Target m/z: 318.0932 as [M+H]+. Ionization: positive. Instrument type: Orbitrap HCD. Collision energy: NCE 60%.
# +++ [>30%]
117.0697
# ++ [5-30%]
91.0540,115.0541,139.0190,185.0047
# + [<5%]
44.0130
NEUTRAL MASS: 317.0863
FORMULA: C17H13F2NO3
FRAGMENTS: 185.0047 C8H3F2O3+; 139.0190 C7H4FO2+; 117.0697 C9H9+; 115.0541 C9H7+; 91.0540 C7H7+; 44.0130 CH2NO+
DIAGNOSTIC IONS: 91.0540 = benzyl/tropylium
GROUPS: amide, benzene ring
SMILES: O=C(NC1Cc2ccccc2C1)c1ccc2c(c1)OC(F)(F)O2
